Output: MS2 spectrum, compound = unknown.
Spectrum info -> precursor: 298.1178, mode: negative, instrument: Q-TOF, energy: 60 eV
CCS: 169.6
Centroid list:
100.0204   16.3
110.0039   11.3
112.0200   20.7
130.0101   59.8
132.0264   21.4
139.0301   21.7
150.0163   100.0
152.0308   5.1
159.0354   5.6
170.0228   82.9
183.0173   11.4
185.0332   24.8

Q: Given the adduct [M-H]-, what is the neutral mass? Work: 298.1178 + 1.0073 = 299.1251 Da.
The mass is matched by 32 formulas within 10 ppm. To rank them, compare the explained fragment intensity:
C14H16F3N3O +1.8 ppm, 94%
C9H14FN9O2 -1.2 ppm, 86%
C7H13F4N9 +6.9 ppm, 86%
Fragments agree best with C14H16F3N3O, which has 7 rings plus double bonds and a +1.8 ppm error.
Major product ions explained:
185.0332 C8H4F3N2-, loss of C6H11NO
183.0173 C8H2F3N2-, loss of C6H13NO
170.0228 C8H3F3N-, loss of C6H12N2O
159.0354 C9H4FN2-, loss of C5H11F2NO
152.0308 C8H4F2N-, loss of C6H11FN2O
150.0163 C8H2F2N-, loss of C6H13FN2O
139.0301 C9H3N2-, loss of C5H12F3NO
130.0101 C8HFN-, loss of C6H14F2N2O
Here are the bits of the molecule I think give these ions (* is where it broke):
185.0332 *Nc1ccc(C#N)c(C(F)(F)F)c1
183.0173 *Nc1ccc(C#N)c(C(F)(F)F)c1
170.0228 *c1ccc(C#N)c(C(F)(F)F)c1
This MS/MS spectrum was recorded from c1(C#N)ccc(NCC(=O)NC(C)(C)C)cc1C(F)(F)F, which has the formula C14H16F3N3O.
